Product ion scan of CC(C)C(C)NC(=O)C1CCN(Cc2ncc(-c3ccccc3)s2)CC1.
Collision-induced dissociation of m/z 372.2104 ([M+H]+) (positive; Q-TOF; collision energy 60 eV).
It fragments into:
INTERMEDIATE [5-30%]: 94.066 [C6H8N+], 98.097 [C6H12N+], 108.082 [C7H10N+], 123.092 [C7H11N2+], 124.077 [C7H10NO+], 128.051, 130.066, 140.051, 141.103 [C7H13N2O+], 168.139 [C10H18NO+], 182.155 [C11H20NO+] | DOMINANT [30-100%]: 96.082 [C6H10N+], 98.061 [C5H8NO+], 103.055, 112.076 [C6H10NO+], 126.092 [C7H12NO+], 134.019, 147.027, 174.038 [C10H8NS+], 211.182 [C12H23N2O+]
Ion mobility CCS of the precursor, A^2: 199.9
